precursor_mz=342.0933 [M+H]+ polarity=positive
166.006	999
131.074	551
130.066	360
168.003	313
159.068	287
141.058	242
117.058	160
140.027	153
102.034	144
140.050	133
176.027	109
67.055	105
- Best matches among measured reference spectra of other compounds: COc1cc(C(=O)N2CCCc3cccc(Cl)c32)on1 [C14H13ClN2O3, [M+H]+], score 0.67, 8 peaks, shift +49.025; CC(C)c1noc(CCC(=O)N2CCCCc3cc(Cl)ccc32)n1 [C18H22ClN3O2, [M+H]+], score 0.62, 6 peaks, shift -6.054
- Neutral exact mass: 341.0852
- Which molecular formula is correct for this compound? C16H20ClNO3S
- Peak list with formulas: 166.006 C8H5ClNO+, 131.074 C9H9N+, 130.066 C9H8N+
- Structure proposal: CS(=O)(=O)CC1(CC(=O)N2CCCc3cccc(Cl)c32)CC1
- Instrument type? Bruker timsTOF Pro 2
- Collision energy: 60 eV
- Collision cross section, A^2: 171.4
